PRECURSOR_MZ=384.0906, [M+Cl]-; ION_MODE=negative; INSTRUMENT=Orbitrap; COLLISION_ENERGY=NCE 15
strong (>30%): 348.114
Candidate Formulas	C15H19N5O3S (+1.0 ppm), C11H22ClF2N3O5 (-1.2 ppm), C13H21F2N5S2 (+1.6 ppm), C12H20FN5O4S (-2.3 ppm); 41 CHNOPSFCl formulas within 5 ppm
Formula	C15H19N5O3S
Groups	lactam, sulfonamide, benzene ring
Smiles	Cc1ccc(S(=O)(=O)NCc2nnc3n2CCN(C)C3=O)c(C)c1
